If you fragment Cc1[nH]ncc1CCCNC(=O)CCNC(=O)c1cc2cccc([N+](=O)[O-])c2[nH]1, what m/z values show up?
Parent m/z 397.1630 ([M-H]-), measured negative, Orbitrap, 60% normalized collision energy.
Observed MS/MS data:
intense: 41.998 [CNO-], 131.038 [C8H5NO-], 161.036 [C8H5N2O2-]
faint: 115.043 [C8H5N-], 204.042 [C9H6N3O3-]
